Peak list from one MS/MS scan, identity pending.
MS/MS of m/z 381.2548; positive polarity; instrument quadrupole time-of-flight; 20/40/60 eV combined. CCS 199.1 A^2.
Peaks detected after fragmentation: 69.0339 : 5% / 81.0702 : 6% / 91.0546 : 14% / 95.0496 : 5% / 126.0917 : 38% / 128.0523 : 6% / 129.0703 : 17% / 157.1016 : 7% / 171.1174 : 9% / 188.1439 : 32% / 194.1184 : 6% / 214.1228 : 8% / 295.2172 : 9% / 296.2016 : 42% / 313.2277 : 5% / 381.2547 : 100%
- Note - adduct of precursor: [M+H]+
- MONOISOTOPIC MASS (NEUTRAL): 380.2464
- Composition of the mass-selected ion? C24H33N2O2+
- Which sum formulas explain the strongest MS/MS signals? 296.2016 C20H26NO+, 188.1439 C13H18N+, 129.0703 C10H9+, 126.0917 C7H12NO+, 91.0546 C7H7+
- Peak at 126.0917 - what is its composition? C7H12NO+
- Which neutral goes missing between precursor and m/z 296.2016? C4H7NO
- What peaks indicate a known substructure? 91.0546 = benzyl/tropylium
- Molecular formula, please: C24H32N2O2
- Unsaturation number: 10
- Which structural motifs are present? amide, benzene ring, pyrrolidine
- SMILES: O=C(NC1CCC(C(=O)N2CC(c3ccccc3)C3CCCC32)CC1)C1CC1
